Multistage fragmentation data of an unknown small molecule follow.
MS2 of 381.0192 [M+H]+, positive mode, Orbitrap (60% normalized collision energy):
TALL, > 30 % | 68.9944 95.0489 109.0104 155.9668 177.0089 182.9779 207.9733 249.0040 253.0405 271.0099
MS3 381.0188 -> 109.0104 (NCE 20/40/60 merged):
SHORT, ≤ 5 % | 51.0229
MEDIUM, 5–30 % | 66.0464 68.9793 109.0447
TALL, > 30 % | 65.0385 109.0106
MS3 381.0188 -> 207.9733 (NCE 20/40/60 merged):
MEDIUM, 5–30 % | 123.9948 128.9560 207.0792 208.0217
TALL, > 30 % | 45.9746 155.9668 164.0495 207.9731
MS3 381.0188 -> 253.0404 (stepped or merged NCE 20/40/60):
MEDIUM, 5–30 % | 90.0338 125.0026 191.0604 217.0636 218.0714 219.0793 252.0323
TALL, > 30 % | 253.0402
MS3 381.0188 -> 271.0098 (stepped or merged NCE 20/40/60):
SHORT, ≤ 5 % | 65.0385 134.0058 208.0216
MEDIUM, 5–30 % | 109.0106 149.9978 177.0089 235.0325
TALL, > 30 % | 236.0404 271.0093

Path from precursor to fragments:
C16H9ClF3N4S+ -(C10H4ClF3N4)-> C6H5S+
Question: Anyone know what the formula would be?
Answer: C16H8ClF3N4S
Question: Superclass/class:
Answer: Thioethers / Aryl thioethers
Question: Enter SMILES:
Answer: FC(F)(F)c1nnc2c(Sc3ccccc3)nc3ccc(Cl)cc3n12
